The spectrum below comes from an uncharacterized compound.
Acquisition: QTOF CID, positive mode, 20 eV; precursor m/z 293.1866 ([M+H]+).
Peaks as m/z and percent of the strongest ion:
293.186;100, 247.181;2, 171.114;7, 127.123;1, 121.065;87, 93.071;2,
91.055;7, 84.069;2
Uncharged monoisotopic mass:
292.1787
What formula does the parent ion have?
C16H25N2O3+
Annotate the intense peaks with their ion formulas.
171.114 C8H15N2O2+; 121.065 C8H9O+; 91.055 C7H7+
What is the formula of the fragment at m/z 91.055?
C7H7+
The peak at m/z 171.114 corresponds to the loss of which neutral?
C8H10O
Key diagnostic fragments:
91.055 = benzyl/tropylium
Formula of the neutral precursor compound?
C16H24N2O3
What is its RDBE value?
6
What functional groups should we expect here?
carboxylic acid; methoxy; tertiary amine; benzene ring; piperazine
Tentative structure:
C1CN(C(CC)C(=O)O)CCN1Cc1ccccc1OC
